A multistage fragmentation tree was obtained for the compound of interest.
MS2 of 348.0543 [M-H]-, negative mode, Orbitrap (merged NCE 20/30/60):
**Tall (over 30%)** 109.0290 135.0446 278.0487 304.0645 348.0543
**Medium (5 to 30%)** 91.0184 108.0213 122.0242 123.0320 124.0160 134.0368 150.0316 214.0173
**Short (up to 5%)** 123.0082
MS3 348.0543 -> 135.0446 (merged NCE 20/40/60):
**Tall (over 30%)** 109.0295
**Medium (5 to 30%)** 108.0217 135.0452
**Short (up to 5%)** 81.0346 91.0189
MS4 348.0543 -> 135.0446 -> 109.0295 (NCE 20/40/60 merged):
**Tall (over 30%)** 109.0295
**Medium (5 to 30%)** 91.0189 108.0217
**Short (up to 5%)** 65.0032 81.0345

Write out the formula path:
C16H14NO6S- -(C8H7NO4S)-> C8H7O2- -(C2H2)-> C6H5O2-
FORMULA: C16H15NO6S
SMILES: c12cc(S(=O)(=O)NCc3ccc(C(=O)O)cc3)ccc1OCCO2
